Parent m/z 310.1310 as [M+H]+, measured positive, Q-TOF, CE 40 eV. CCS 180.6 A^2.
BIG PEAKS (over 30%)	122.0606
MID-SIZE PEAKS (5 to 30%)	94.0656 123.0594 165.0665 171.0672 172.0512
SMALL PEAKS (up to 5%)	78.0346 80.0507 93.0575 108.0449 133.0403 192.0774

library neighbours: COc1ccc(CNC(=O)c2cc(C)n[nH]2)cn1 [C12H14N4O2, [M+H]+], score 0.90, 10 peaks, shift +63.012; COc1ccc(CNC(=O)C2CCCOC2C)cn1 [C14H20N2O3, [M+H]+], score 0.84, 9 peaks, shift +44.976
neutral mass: 309.1226
candidate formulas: C13H24FNO2S2 (+1.5 ppm), C16H15N5O2 (+3.7 ppm), C12H21ClFN3O3 (-5.9 ppm), C7H18F3N5O5 (-7.4 ppm), C21H15N3 (-9.3 ppm); 31 CHNOPSFCl formulas within 10 ppm
formula: C16H15N5O2
precursor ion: C16H16N5O2+
fragments: 172.0512 C9H6N3O+, 171.0672 C9H7N4+, 165.0665 C8H9N2O2+, 122.0606 C7H8NO+, 108.0449 C6H6NO+, 94.0656 C6H8N+
rdbe: 12
smiles: COc1ccc(CNC(=O)c2cnn(-c3ccccc3)n2)cn1
